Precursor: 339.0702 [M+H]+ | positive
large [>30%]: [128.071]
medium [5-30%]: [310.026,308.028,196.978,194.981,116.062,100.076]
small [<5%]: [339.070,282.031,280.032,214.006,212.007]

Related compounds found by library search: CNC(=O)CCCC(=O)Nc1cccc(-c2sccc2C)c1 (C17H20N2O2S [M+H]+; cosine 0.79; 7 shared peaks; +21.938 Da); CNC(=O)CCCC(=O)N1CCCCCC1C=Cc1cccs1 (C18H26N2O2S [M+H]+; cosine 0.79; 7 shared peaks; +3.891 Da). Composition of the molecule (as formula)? C15H19BrN2O2. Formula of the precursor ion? C15H20BrN2O2+. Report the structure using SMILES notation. C1(c2ccc(Br)cc2)CC1NC(=O)CCCC(=O)NC. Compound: N'-[2-(4-bromophenyl)cyclopropyl]-N-methylpentanediamide. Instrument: Bruker timsTOF Pro 2. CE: 20 eV. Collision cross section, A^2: 181.3.
